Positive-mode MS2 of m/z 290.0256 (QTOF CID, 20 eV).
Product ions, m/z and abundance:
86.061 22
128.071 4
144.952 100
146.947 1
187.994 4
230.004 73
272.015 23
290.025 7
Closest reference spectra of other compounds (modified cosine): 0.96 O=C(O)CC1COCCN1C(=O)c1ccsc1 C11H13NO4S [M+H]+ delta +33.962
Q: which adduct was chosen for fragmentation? [M+H]+
Formulas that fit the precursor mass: C8H13ClFNO5S (-1.3 ppm), C12H8ClN5S (-2.0 ppm), C11H12ClNO4S (+2.7 ppm); 53 CHNOPSFCl formulas within 10 ppm
Give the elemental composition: C11H12ClNO4S
Fragment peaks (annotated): 272.015 C11H11ClNO3S+; 230.004 C9H9ClNO2S+; 144.952 C5H2ClOS+
Compound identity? 2-[4-(5-chlorothiophene-2-carbonyl)morpholin-3-yl]acetic acid
Deduced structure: O=C(O)CC1COCCN1C(=O)c1ccc(Cl)s1
